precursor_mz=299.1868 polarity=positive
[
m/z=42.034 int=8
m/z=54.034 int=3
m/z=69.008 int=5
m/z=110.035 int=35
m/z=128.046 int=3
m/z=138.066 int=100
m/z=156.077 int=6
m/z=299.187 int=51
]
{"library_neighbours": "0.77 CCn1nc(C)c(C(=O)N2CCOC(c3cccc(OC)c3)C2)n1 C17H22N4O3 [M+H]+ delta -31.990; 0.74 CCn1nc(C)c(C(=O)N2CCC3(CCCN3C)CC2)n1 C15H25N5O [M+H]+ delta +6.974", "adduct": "[M+H]+", "neutral_mass": "298.1794", "formula": "C17H22N4O", "precursor_ion": "C17H23N4O+", "smiles": "CCn1nc(C)c(C(=O)N2CCCCCc3ccccc32)n1", "instrument": "Orbitrap ID-X", "collision_energy": "NCE 20/30/60 merged"}
